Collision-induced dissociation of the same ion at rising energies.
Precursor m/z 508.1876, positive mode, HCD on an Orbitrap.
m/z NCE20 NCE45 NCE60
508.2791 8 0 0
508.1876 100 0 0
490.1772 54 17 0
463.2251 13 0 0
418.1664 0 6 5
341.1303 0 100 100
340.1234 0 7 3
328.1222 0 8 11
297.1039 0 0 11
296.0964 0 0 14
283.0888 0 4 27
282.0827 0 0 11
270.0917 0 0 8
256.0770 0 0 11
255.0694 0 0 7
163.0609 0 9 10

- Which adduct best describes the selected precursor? [M+H]+
- Label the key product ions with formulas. 490.1772 C23H24N9O2S+, 328.1222 C16H18N5OS+, 296.0964 C15H14N5S+, 163.0609 C7H7N4O+
- Anyone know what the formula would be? C23H25N9O3S
- Compound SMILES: CNc1ccc(-c2nc(N3CCOCC3)c3sc(CN(C)c4ncc(C(=O)NO)cn4)cc3n2)cn1
